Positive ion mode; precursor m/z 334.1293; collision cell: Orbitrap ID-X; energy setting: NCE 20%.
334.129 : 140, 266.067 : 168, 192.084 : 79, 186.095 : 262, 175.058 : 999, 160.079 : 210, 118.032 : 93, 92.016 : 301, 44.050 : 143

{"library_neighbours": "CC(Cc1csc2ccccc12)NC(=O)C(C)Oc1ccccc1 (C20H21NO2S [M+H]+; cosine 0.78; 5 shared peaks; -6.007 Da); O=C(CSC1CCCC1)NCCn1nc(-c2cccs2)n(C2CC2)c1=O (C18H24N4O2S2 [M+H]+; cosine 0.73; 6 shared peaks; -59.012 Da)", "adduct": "[M+H]+", "candidate_formulas": "C18H23NOS2 (-0.2 ppm), C13H15F4N5O (+2.3 ppm), C11H21F2NO8 (-4.5 ppm); 29 CHNOPSFCl formulas within 5 ppm", "formula": "C18H23NOS2", "rdbe": "8", "smiles": "CC(Cc1csc2ccccc12)NC(=O)CSC1CCCC1"}
